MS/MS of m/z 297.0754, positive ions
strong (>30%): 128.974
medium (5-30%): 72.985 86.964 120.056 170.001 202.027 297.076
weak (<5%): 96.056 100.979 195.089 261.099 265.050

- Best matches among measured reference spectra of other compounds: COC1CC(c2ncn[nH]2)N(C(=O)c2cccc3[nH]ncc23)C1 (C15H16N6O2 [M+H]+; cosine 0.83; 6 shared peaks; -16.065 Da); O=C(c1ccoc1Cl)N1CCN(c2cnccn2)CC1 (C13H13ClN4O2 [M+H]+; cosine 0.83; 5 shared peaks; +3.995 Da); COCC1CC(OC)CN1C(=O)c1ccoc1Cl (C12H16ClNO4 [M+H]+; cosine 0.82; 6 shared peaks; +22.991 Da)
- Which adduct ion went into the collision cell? [M+H]+
- Provide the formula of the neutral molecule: C12H13ClN4O3
- Peak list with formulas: 202.027 C8H9ClNO3+, 170.001 C7H5ClNO2+, 128.974 C5H2ClO2+, 120.056 C6H6N3+, 100.979 C4H2ClO+, 96.056 C4H6N3+, 72.985 C3H2Cl+
- how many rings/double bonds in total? 8
- SMILES: COC1CC(c2ncn[nH]2)N(C(=O)c2ccoc2Cl)C1
- Which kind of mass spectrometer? Bruker timsTOF Pro 2
- CE: stepped 20/40/60 eV
- CCS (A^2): 161.1
